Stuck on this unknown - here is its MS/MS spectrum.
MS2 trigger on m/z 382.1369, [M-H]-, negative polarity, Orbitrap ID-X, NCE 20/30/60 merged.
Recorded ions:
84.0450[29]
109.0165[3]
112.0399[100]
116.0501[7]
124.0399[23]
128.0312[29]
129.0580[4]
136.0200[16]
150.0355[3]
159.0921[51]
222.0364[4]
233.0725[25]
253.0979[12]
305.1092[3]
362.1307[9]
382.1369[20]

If [M-H]- is correct, the neutral compound is 382.1369 + 1.0073 = 383.1442 Da.
Formula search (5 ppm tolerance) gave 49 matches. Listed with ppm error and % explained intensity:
C11H17F4N9O2 +0.1 ppm, 92%
C13H23F2N5O4S +0.8 ppm, 88%
C21H19F2N3O2 -0.9 ppm, 97%
C12H21F3N7O2P -1.2 ppm, 96%
C16H22FN5O3S +3.8 ppm, 86%
Formula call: C21H19F2N3O2 | -0.9 ppm | RDBE 13
Peak-by-peak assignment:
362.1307 C21H17FN3O2-, loss of hydrogen fluoride (FH)
253.0979 C15H13N2O2-, loss of C6H5F2N
159.0921 C10H11N2-, loss of C11H7F2NO2
136.0200 C7H3FNO-, loss of C14H15FN2O
128.0312 C6H4F2N-, loss of C15H14N2O2
124.0399 C6H6NO2-, loss of C15H12F2N2
116.0501 C8H6N-, loss of C13H12F2N2O2
112.0399 C5H6NO2-, loss of C16H12F2N2
84.0450 C4H6NO-, loss of C17H12F2N2O
Assigned: 1-(2,6-difluorophenyl)-N-[(1H-indol-2-yl)methyl]-N-methyl-5-oxopyrrolidine-3-carboxamide / C21H19F2N3O2 / CN(Cc1cc2ccccc2[nH]1)C(=O)C1CC(=O)N(c2c(F)cccc2F)C1
